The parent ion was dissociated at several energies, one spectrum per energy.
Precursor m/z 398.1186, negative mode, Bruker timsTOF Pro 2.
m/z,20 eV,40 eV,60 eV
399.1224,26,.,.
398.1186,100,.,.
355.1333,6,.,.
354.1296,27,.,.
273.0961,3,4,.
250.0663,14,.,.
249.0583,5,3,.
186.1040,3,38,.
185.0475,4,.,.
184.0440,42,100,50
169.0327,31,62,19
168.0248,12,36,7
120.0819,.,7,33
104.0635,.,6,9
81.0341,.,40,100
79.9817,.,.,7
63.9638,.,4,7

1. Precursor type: [M-H]-
2. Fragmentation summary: 354.1296 C19H20N3O2S-; 186.1040 C11H12N3-; 184.0440 C8H10NO2S-; 169.0327 C8H9O2S-
3. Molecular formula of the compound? C20H21N3O4S
4. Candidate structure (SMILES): Cc1cc(S(=O)(=O)Nc2ccn(C(C)c3ccccc3)n2)cc(C(=O)O)c1C
